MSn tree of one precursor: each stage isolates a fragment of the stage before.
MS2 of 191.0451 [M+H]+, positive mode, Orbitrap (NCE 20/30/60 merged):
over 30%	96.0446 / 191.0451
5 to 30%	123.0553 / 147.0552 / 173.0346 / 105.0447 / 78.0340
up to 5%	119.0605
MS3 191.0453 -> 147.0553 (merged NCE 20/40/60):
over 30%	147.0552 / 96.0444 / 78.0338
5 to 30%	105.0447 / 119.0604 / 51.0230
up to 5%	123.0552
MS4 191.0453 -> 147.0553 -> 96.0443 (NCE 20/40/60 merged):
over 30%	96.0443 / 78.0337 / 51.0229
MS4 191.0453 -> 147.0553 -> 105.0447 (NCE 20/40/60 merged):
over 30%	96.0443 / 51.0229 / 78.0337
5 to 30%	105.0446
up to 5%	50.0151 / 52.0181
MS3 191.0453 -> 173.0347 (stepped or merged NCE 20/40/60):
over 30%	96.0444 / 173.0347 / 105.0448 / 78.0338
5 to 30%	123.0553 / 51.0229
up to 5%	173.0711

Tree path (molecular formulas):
C9H7N2O3+ -(CO2)-> C8H7N2O+ -(C3HN)-> C5H6NO+
C9H7N2O3+ -(CO2)-> C8H7N2O+ -(C2H2O)-> C6H5N2+
C9H7N2O3+ -(H2O)-> C9H5N2O2+
Q: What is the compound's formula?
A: C9H6N2O3
Q: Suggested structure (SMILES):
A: O=C(O)c1cnc2ccccn2c1=O
Q: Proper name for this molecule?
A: 4-Oxo-4H-pyrido[1,2-a]pyrimidine-3-carboxylic acid
